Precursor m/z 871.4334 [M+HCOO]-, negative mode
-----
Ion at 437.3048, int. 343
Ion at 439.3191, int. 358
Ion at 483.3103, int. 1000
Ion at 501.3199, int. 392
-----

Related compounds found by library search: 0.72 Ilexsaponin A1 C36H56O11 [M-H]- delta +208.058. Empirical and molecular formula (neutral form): C42H66O16. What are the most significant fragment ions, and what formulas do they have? 501.3199 C30H45O6-; 483.3103 C30H43O5-; 437.3048 C29H41O3-. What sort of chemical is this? Terpene glycosides. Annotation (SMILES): CC1CCC2(C(=O)OC3OC(COC4OC(CO)C(O)C(O)C4O)C(O)C(O)C3O)CCC3(C)C(=CCC4C5(C)CCC(O)C(C)(C(=O)O)C5CCC43C)C2C1(C)O. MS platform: Orbitrap ID-X. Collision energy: NCE 60.
